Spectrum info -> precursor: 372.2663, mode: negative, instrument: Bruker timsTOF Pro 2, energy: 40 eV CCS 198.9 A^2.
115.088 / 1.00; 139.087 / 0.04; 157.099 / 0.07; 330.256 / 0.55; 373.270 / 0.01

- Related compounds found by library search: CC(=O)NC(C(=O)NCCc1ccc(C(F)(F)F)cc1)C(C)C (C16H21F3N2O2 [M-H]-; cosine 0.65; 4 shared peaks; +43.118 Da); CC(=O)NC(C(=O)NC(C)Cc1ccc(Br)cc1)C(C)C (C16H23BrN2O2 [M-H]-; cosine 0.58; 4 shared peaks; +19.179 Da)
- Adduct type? [M-H]-
- Neutral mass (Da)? 373.2729
- What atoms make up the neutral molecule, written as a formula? C22H35N3O2
- Main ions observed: 330.256 C20H32N3O-, 157.099 C7H13N2O2-, 139.087 C7H11N2O-, 115.088 C5H11N2O-
- Contained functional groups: amide, tertiary amine, benzene ring, piperidine
- SMILES: CC(=O)NC(C(=O)NCc1ccccc1CN1CC(C)CC(C)C1)C(C)C
